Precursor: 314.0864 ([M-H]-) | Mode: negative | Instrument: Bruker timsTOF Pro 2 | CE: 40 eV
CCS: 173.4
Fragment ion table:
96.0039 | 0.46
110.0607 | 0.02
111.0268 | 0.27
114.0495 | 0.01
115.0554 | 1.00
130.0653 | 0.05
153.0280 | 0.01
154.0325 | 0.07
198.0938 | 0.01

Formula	C17H17NO3S
Smiles	CC(C(=O)NC1CC(C(=O)O)c2ccccc21)c1cccs1
